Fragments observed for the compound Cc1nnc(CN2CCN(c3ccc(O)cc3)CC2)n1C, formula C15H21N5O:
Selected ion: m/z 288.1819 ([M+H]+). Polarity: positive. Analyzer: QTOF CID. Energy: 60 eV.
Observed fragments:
70.0663   0.05 (C4H8N+), 93.0347   0.34 (C6H5O+), 120.0455   1.00 (C7H6NO+), 133.0528   0.09, 147.0558   0.05 (C8H7N2O+), 148.0769   0.13 (C9H10NO+), 161.0719   0.10 (C9H9N2O+), 176.0955   0.13
